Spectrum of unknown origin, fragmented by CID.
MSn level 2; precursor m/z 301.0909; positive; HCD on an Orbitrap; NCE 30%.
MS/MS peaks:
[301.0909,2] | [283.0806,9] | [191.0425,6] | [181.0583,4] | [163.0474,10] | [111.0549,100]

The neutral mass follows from [M+H]+ as 301.0909 - 1.0073 = 300.0836 Da.
Of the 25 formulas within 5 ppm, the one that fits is C12H11F3N4O2 (+0.7 ppm, RDBE 8).
Fragment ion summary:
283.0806 C12H10F3N4O+, loss of water (H2O)
191.0425 C7H6F3N2O+, loss of C5H6N2O
163.0474 C6H6F3N2+, loss of C6H6N2O2
111.0549 C5H7N2O+, loss of C7H5F3N2O
Everything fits O=C(Cc1ccn(CC(F)(F)F)n1)Nc1ncccc1O, a C12H11F3N4O2 molecule.
